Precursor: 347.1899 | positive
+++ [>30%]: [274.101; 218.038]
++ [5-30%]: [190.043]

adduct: [M+H]+
candidate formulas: C10H22N10O4 (+0.2 ppm), C18H26N4OS (-0.3 ppm), C19H32Cl2O (-1.1 ppm), C14H29ClF2N2O3 (-2.5 ppm); 19 CHNOPSFCl formulas within 5 ppm
formula: C18H26N4OS
fragments: 274.101 C14H16N3OS+, 218.038 C10H8N3OS+, 190.043 C9H8N3S+
smiles: CCCCNc1nc(SCC(=O)NC(C)CC)nc2ccccc12
instrument: Orbitrap ID-X
collision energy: NCE 30%
